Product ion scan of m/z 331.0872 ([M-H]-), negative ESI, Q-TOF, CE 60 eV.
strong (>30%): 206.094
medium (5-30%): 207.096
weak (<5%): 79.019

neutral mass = 332.0943
formula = C15H16N4O3S
groups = alcohol; urea; pyrrolidine; furan
smiles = O=C(Nc1nnc(-c2ccco2)s1)N1CC2CC3CC2C1C3O
